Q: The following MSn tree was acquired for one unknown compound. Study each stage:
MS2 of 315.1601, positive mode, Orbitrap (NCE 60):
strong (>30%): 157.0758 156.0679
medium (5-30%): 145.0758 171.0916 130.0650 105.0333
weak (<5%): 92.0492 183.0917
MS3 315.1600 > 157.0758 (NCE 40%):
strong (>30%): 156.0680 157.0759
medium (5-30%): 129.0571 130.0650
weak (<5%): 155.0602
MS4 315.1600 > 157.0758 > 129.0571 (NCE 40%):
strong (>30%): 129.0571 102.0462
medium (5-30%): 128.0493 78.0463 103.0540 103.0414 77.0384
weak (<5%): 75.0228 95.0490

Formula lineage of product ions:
C20H19N4+ -(C10H10N2)-> C10H9N2+ -(CH2N)-> C9H7N+
1. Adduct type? [M+H]+
2. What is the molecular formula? C20H18N4
3. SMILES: Cc1nc2ccccc2n1C1CN(c2ccnc3ccccc23)C1
